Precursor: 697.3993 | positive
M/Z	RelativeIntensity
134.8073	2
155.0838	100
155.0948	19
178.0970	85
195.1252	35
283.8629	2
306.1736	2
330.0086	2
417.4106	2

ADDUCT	[2M+H]+
NEUTRAL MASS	348.1950
FORMULA	C21H24N4O
SMILES	CC(NC(=O)N1CCC(c2c[nH]cn2)CC1)c1cccc2ccccc12
INSTRUMENT	Bruker timsTOF Pro 2
COLLISION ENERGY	60 eV
CCS	260.2
